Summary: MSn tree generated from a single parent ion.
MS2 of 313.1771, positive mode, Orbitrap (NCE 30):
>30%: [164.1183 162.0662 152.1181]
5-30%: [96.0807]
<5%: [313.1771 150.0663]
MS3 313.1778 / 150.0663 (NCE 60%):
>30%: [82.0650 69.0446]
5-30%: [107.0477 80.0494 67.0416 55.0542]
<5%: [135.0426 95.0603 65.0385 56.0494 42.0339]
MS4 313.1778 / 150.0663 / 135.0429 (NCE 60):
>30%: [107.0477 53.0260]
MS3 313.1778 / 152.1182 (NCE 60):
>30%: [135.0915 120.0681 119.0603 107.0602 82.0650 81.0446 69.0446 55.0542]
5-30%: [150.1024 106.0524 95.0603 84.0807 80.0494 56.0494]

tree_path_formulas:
C16H21N6O+, minus C9H13N3 gives C7H8N3O+, minus CH3 gives C6H5N3O+
C16H21N6O+, minus C8H7N3O gives C8H14N3+
Question: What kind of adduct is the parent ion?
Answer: [M+H]+
Question: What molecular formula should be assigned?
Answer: C16H20N6O
Question: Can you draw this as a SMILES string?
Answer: c1(CN2CCC(c3ncc[nH]3)CC2)nc2nc(OC)ccc2[nH]1
